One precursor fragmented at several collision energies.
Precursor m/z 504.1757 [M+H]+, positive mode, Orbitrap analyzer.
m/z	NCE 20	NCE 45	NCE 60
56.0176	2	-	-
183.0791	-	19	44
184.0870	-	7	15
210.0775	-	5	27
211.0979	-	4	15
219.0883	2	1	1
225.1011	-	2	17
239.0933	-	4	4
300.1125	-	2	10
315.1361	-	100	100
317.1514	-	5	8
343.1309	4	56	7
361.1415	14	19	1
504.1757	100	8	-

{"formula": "C26H20F3N7O", "smiles": "Cc1ccc(C(=O)Nc2cccc(C(F)(F)F)c2)cc1Nc1nc(-c2cccnc2)nc2nn(C)cc12", "name": "NVP-BHG712 isomer"}
